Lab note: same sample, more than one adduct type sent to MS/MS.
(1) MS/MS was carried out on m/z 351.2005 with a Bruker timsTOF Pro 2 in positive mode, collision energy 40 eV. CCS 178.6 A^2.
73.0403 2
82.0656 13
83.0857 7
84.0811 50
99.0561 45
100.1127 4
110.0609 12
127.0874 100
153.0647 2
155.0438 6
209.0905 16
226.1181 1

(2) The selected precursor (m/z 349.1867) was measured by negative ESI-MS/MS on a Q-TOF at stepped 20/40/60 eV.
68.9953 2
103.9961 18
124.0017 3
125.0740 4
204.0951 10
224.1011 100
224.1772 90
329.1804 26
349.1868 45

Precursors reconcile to 350.1932 from 351.2005 as [M+H]+, 350.1940 from 349.1867 as [M-H]-.
Q: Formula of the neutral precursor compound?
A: C15H25F3N4O2
Q: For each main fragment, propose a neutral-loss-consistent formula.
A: from the [M-H]- precursor, 329.1804 C15H23F2N4O2-, 224.1772 C12H22N3O-, 224.1011 C8H13F3N3O-, 204.0951 C8H12F2N3O-, 124.0017 C3HF3NO-
Q: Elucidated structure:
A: O=C(NC1CCCCC1)NC1CCN(C(=O)NCC(F)(F)F)CC1
